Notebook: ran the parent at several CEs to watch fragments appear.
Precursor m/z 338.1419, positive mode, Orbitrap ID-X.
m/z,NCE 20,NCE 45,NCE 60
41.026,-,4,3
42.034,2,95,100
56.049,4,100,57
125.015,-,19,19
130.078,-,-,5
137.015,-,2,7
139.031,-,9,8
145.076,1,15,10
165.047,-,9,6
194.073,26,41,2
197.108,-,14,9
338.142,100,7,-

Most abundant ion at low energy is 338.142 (C20H21ClN3+); at high energy it is 42.034 (C2H4N+).
{"adduct": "[M+H]+", "fragments": "197.108 C13H13N2+, 194.073 C11H13ClN+, 145.076 C9H9N2+, 125.015 C7H6Cl+, 56.049 C3H6N+, 42.034 C2H4N+", "formula": "C20H20ClN3", "class": "Benzene and substituted derivatives / Diphenylmethanes", "smiles": "Clc1ccc(C2(c3ccc(-c4cn[nH]c4)cc3)CCNCC2)cc1"}
